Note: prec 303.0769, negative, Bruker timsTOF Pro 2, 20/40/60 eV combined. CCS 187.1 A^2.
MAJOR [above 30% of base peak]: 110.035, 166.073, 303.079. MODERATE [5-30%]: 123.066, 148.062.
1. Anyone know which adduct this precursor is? [M-H]-
2. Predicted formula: C13H13ClN6O
3. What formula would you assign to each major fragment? 148.062 C6H6N5-, 123.066 C5H7N4-
4. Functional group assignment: benzene ring, pyrazole, aryl chloride
5. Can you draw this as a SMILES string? CCNc1n[nH]c(N)c1-c1nc(-c2ccc(Cl)cc2)no1
